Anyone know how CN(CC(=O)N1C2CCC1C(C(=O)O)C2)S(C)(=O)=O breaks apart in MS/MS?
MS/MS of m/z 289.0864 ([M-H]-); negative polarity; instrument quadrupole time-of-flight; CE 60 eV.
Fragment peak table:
30-100%: 140.072 [C7H10NO2-]
5-30%: 63.963 [O2S-] 78.986 [CH3O2S-] 122.060 [C7H8NO-]
0-5%: 71.014 [C3H3O2-]
Collision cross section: 164.2
